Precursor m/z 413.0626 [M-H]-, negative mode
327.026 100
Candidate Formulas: C17H16F2N2O6S (+0.4 ppm), C20H22Cl2FO2P (-4.8 ppm), C16H17F2N4O3PS (-6.8 ppm), C17H23Cl2F2O3P (-7.5 ppm); 282 CHNOPSFCl formulas within 10 ppm
Formula: C17H16F2N2O6S
Precursor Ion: C17H15F2N2O6S-
Rdbe: 10
Groups: carboxylic acid, amide, aniline nitrogen, sulfonamide, benzene ring, aryl fluoride
Smiles: NC(=O)c1ccc(NS(=O)(=O)c2ccc(OCCCC(=O)O)c(F)c2)c(F)c1
Name: 4-{4-[(4-carbamoyl-2-fluorophenyl)sulfamoyl]-2-fluorophenoxy}butanoic acid
Instrument: Bruker timsTOF Pro 2
Collision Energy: 20 eV
Ccs: 178.8
